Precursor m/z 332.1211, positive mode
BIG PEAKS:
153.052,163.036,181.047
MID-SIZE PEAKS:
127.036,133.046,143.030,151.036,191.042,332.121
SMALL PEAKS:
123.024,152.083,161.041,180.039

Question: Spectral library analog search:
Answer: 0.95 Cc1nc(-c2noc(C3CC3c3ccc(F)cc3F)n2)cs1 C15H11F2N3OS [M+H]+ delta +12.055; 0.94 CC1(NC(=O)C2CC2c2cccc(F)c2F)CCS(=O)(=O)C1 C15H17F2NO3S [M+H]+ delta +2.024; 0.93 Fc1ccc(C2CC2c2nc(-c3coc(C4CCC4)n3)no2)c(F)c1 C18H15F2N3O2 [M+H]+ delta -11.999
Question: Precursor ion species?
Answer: [M+H]+
Question: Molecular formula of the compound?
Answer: C17H15F2N3O2
Question: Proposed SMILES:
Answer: c1(C2CC2c2nc(-c3coc(CCC)n3)no2)ccc(F)cc1F
Question: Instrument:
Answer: Bruker timsTOF Pro 2
Question: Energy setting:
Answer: stepped 20/40/60 eV
Question: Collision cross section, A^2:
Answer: 183.8
